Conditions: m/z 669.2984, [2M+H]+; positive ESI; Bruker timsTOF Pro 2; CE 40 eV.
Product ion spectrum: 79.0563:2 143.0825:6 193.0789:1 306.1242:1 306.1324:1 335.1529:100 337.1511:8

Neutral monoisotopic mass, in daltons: 334.1448
Elemental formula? C18H23ClN2O2
Annotated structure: O=C1CCC(C(=O)NC2CCCC(c3cccc(Cl)c3)C2)CN1
